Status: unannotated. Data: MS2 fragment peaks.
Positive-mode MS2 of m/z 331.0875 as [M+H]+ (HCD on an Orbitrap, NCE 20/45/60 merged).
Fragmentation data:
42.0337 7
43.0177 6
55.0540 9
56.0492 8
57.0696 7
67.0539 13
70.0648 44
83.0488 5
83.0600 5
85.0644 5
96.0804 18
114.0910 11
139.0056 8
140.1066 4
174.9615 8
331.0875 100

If [M+H]+ is correct, the neutral compound is 331.0875 - 1.0073 = 330.0802 Da.
Formula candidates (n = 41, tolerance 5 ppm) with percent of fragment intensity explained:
C13H19N2O4PS -0.3 ppm, 100%
C14H19ClN2O3S -0.8 ppm, 100%
C9H16F2N4O5S -2.2 ppm, 100%
C10H20FN2O5PS -3.7 ppm, 100%
C9H13F3N4O6 +4.6 ppm, 95%
Fragment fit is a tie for C14H19ClN2O3S and C13H19N2O4PS. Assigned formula C14H19ClN2O3S (-0.8 ppm, RDBE 6).
Explained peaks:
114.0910 C6H12NO+, loss of C8H8ClNO2S
96.0804 C6H10N+, loss of C8H10ClNO3S
70.0648 C4H8N+, loss of C10H12ClNO3S
67.0539 C5H7+, loss of C9H13ClN2O3S
55.0540 C4H7+, loss of C10H13ClN2O3S
All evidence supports C14H19ClN2O3S with the connectivity O=S(=O)(NC1CN(C2CCOCC2)C1)c1ccccc1Cl.
